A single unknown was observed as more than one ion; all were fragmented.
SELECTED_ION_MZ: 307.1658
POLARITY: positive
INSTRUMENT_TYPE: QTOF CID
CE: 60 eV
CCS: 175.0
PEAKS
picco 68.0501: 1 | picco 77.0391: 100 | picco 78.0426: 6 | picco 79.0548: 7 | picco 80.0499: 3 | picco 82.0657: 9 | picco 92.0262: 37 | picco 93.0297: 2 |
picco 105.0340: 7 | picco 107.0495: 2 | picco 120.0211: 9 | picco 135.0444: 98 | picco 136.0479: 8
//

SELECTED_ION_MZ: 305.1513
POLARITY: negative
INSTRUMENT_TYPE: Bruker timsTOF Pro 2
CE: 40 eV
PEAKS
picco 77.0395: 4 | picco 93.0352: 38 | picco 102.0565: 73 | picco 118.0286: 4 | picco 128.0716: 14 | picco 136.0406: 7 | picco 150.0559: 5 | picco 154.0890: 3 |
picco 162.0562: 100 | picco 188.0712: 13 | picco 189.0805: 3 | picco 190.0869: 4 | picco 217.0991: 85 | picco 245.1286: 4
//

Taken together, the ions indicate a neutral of 306.1585 from 307.1658 as [M+H]+, 306.1586 from 305.1513 as [M-H]-.
Write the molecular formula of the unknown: C16H22N2O4. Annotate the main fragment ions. from the [M+H]+ precursor, 135.0444 C8H7O2+, 120.0211 C7H4O2+, 92.0262 C6H4O+, 82.0657 C5H8N+, 77.0391 C6H5+. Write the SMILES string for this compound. CCN(CC(=O)O)C1CC(NC(=O)c2ccccc2OC)C1.
